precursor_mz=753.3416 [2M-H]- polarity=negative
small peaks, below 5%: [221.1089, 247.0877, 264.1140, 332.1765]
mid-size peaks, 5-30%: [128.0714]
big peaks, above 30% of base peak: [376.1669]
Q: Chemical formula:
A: C22H23N3O3
Q: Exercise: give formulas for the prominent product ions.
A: 376.1669 C22H22N3O3-; 332.1765 C21H22N3O-; 247.0877 C16H11N2O-; 221.1089 C15H13N2-; 128.0714 C6H10NO2-
Q: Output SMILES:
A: CC1(C(=O)O)CCN(C(=O)CCc2nc3ccccc3n2-c2ccccc2)C1
Q: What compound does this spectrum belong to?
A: 3-methyl-1-[3-(1-phenyl-1H-1,3-benzodiazol-2-yl)propanoyl]pyrrolidine-3-carboxylic acid
Q: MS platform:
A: Bruker timsTOF Pro 2
Q: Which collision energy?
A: stepped 20/40/60 eV
Q: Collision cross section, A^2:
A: 266.9
